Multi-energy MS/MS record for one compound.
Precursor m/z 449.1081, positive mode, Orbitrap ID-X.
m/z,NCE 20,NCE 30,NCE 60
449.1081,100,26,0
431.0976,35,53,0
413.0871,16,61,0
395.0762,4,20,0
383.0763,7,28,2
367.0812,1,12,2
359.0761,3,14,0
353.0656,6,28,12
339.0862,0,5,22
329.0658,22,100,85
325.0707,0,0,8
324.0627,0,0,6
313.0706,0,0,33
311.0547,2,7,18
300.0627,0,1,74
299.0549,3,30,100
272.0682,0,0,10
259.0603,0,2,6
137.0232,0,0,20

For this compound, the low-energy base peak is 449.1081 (C21H21O11+) and the high-energy base peak is 299.0549 (C16H11O6+).
Adduct	[M+H]+
Fragments	431.0976 C21H19O10+, 413.0871 C21H17O9+, 395.0762 C21H15O8+, 383.0763 C20H15O8+, 367.0812 C20H15O7+, 359.0761 C18H15O8+, 353.0656 C19H13O7+, 329.0658 C17H13O7+
Formula	C21H20O11
Smiles	O=c1cc(-c2ccc(O)c(O)c2)oc2c(C3OC(CO)C(O)C(O)C3O)c(O)cc(O)c12
Name	Orientin
Reported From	Passiflora incarnata, Vitex polygama, Trollius chinensis and 90 more
